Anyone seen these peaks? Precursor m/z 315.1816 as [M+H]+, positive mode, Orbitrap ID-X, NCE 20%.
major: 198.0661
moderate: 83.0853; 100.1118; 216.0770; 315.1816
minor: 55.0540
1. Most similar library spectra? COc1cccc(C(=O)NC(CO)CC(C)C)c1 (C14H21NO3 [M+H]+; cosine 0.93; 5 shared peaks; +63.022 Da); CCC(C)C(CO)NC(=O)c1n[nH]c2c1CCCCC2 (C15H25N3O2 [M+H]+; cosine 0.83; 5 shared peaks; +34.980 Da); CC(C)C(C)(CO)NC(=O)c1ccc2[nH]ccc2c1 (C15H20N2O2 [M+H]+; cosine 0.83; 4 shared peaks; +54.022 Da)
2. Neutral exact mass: 314.1743
3. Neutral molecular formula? C17H22N4O2
4. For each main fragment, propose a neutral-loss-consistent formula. 198.0661 C11H8N3O+; 100.1118 C6H14N+; 83.0853 C6H11+
5. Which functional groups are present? amide; alcohol; aniline nitrogen; benzene ring; pyrimidine
6. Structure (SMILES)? CCC(C)C(CO)NC(=O)c1cccc(Nc2ncccn2)c1
